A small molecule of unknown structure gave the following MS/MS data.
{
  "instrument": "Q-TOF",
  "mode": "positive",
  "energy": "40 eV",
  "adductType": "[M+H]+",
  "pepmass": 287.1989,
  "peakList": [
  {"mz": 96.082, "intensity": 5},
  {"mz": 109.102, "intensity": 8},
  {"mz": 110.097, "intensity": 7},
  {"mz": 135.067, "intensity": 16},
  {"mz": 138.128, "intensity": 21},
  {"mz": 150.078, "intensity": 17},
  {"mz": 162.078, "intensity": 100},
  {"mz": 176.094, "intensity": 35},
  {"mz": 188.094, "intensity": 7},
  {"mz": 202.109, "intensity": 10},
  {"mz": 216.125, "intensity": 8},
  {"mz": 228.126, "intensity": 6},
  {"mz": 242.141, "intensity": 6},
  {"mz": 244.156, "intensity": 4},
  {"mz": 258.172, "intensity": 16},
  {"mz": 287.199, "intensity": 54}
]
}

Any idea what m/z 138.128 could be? C9H16N+
Seeing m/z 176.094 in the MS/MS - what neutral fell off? C7H13N
Which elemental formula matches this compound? C15H22N6
Calculate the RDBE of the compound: 8
Elucidated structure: Cc1nc2ccc(N3CCCC(C4CCNC4)C3)nn2n1
